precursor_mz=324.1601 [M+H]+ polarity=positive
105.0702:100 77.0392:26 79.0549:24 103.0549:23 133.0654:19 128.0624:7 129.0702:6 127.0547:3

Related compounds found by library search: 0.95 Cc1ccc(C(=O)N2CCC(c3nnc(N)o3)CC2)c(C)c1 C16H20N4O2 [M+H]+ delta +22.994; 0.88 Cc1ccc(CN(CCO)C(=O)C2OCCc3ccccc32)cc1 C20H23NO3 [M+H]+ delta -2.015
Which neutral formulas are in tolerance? C17H22FNO4 (-1.4 ppm), C11H23FN5O3P (+1.8 ppm), C20H21NO3 (+2.1 ppm); 33 CHNOPSFCl formulas within 10 ppm
Molecular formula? C20H21NO3
State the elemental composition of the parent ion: C20H22NO3+
Hallmark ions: 77.0392 = phenyl
Enter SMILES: Cc1cccc(C(=O)N2CC(C(=O)O)C(c3ccccc3)C2)c1C
Name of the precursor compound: rac-(3R,4R)-1-(2,3-dimethylbenzoyl)-4-phenylpyrrolidine-3-carboxylic acid
Instrument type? Bruker timsTOF Pro 2
Collision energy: 60 eV
CCS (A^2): 175.6
